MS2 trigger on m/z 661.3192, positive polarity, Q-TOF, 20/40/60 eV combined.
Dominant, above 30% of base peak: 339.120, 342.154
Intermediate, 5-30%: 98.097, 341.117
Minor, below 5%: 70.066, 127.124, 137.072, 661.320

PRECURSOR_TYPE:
[2M+Na]+
Elemental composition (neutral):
C15H21N5O3
Report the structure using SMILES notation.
C1(OC)CC(c2nc(C)no2)N(C(=O)c2cc(C(C)C)[nH]n2)C1
Name:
5-[(2R,4R)-4-methoxy-1-[5-(propan-2-yl)-1H-pyrazole-3-carbonyl]pyrrolidin-2-yl]-3-methyl-1,2,4-oxadiazole
